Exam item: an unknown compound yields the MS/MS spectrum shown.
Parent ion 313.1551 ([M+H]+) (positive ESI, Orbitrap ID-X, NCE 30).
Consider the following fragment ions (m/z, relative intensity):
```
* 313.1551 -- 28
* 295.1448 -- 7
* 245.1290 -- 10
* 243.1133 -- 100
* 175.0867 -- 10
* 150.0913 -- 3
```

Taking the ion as [M+H]+, the neutral mass is 313.1551 - 1.0073 = 312.1478 Da.
19 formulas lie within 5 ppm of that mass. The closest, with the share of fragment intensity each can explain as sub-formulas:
C11H20N8OS -0.8 ppm, 100%
C18H20N2O3 +1.4 ppm, 100%
C8H18F2N8O3 +2.7 ppm, 100%
C13H21ClN6O +4.1 ppm, 100%
Result: C18H20N2O3 (+1.4 ppm, RDBE 10). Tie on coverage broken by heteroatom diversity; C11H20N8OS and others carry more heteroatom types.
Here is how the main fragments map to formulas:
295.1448 C18H19N2O2+, loss of water (H2O)
245.1290 C14H17N2O2+, loss of C4H4O
243.1133 C14H15N2O2+, loss of C4H6O
175.0867 C10H11N2O+, loss of C8H10O2
Answer: C18H20N2O3, N(C(=O)c1ccco1)c1ccc2c(c1)N(C(=O)C(C)C)CCC2
